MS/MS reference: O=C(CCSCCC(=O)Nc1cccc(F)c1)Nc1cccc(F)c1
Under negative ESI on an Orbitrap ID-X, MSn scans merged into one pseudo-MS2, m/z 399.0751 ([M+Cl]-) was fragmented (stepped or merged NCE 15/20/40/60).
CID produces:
    mz=399.0731; rel_int=4
    mz=363.0964; rel_int=3
    mz=198.0383; rel_int=71
    mz=164.0509; rel_int=21
    mz=152.0511; rel_int=5
    mz=110.0406; rel_int=100; ann=C6H5FN-
    mz=90.0346; rel_int=13; ann=C6H4N-
    mz=50.0033; rel_int=5; ann=C3N-
